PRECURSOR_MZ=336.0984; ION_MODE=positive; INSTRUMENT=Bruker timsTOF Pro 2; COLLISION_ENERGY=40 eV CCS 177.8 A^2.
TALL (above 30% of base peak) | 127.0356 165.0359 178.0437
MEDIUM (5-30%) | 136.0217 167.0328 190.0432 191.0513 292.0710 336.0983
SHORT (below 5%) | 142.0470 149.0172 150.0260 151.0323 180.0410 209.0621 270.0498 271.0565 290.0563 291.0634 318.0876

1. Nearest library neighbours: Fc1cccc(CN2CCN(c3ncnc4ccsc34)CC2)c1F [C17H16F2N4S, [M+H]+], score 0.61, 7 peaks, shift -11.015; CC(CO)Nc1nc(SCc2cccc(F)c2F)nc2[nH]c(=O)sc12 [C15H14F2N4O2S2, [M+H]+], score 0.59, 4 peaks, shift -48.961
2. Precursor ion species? [M+H]+
3. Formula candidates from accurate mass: C8H17ClF3N7S (+1.3 ppm), C10H14F5N3O4 (+2.0 ppm), C16H15F2N3OS (+2.2 ppm), C9H23FN3O3PS2 (+2.6 ppm), C10H18ClN7O2S (-6.0 ppm); 77 CHNOPSFCl formulas within 10 ppm
4. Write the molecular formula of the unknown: C16H15F2N3OS
5. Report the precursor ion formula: C16H16F2N3OS+
6. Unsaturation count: 10
7. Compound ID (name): 2-(5-{[(2,5-difluorophenyl)methyl]amino}-3-(thiophen-2-yl)-1H-pyrazol-1-yl)ethan-1-ol
8. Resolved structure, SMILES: OCCn1nc(-c2cccs2)cc1NCc1cc(F)ccc1F
